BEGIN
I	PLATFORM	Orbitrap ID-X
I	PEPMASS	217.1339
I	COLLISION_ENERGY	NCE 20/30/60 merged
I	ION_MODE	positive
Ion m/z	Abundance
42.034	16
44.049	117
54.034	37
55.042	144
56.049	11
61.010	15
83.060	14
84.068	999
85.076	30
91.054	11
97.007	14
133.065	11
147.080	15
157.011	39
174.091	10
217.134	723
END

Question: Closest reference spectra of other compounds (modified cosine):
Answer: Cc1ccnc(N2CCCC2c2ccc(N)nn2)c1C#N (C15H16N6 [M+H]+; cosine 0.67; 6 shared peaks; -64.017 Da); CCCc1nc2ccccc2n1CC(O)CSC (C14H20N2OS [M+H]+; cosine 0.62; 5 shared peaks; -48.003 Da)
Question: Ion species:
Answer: [M+H]+
Question: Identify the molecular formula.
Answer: C13H16N2O
Question: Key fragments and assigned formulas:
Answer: 84.068 C4H8N2+, 55.042 C3H5N+, 44.049 C2H6N+
Question: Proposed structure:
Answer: c1ccc(C2CC2)c(OCC2=NCCN2)c1
Question: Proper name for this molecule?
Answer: cirazoline
